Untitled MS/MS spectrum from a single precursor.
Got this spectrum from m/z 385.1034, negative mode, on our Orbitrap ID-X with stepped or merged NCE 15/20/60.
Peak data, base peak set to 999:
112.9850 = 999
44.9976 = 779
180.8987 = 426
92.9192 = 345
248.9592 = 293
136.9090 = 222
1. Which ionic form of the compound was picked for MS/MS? [M+HCOO]-
2. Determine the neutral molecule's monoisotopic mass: 340.1046
3. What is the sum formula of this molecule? C19H17FN2OS
4. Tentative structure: c1ccc(CC(=O)NCc2ccc(-c3nc(C)cs3)cc2)cc1F
5. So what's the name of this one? 2-(3-FLUOROPHENYL)-N-{[4-(4-METHYL-1,3-THIAZOL-2-YL)PHENYL]METHYL}ACETAMIDE
